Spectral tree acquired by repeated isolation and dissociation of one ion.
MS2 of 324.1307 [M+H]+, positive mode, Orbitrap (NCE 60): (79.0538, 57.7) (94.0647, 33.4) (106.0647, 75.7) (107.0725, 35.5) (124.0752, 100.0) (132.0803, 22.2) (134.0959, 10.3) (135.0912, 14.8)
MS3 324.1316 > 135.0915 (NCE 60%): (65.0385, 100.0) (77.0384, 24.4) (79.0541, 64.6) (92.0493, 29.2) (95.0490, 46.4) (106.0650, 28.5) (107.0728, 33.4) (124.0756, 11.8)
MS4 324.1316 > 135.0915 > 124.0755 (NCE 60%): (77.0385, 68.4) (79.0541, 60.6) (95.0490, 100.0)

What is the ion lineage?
C16H17F3N3O+ -(C8H6F3NO)-> C8H11N2+
Q: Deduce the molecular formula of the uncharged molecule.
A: C16H16F3N3O
Q: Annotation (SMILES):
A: Cc1cccc(CN2CC(Oc3ccnc(C(F)(F)F)c3)C2)n1
